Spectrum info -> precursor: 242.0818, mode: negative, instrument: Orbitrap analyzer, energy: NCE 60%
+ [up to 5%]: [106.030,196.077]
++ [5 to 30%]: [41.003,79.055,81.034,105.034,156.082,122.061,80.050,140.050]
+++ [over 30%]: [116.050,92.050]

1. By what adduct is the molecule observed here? [M-H]-
2. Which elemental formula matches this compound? C14H13NO3
3. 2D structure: Cc1cc(=O)n(-c2ccccc2)c(C)c1C(=O)O
